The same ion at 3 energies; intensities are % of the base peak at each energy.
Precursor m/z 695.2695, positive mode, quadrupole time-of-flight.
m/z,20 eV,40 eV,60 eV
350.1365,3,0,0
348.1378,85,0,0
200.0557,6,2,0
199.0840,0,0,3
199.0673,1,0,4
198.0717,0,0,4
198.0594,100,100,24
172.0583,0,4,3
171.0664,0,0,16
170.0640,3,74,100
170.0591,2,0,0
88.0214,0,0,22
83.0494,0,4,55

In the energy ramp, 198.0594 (C9H12NO2S+) starts as the base peak and 170.0640 (C8H12NOS+) ends as it.
{"adduct": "[2M+H]+", "fragments": "348.1378 C17H22N3O3S+; 198.0594 C9H12NO2S+; 170.0640 C8H12NOS+; 88.0214 C3H6NS+; 83.0494 C5H7O+", "formula": "C17H21N3O3S", "smiles": "NC(=O)Cc1ccc(NC(=O)C2CSCN2C(=O)C2CCC2)cc1"}
